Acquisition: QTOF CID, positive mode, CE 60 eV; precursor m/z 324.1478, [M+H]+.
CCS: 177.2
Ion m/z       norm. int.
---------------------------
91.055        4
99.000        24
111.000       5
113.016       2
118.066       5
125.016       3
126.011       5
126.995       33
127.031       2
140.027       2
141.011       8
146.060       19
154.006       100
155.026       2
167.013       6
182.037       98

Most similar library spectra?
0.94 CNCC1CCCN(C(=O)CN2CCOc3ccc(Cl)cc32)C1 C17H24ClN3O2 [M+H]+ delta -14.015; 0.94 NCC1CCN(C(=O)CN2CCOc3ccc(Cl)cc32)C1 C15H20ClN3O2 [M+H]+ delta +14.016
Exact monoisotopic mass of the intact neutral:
323.1401
Assigned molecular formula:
C16H22ClN3O2
Annotate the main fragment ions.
182.037 C9H9ClNO+, 154.006 C7H5ClNO+, 126.995 C6H4ClO+
Diagnostic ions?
125.016 = chlorobenzyl
Suggested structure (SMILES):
CC1CC(N)CCN1C(=O)CN1CCOc2ccc(Cl)cc21
What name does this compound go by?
1-(4-amino-2-methylpiperidin-1-yl)-2-(6-chloro-3,4-dihydro-2H-1,4-benzoxazin-4-yl)ethan-1-one
